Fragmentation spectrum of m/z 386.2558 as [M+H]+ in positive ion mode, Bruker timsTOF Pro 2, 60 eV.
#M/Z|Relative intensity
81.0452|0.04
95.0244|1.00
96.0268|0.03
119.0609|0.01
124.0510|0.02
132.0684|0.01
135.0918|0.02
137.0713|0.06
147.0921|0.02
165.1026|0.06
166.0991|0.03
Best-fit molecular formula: C21H31N5O2. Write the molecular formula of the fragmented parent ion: C21H32N5O2+. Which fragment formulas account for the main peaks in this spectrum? 166.0991 C8H12N3O+; 165.1026 C9H13N2O+; 137.0713 C7H9N2O+; 95.0244 C4H3N2O+; 81.0452 C4H5N2+. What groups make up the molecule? amide, pyrazole. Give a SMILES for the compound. CCCn1nccc1C(=O)N1CC2(CCOCC2)C1c1cnn(C(C)(C)C)c1.
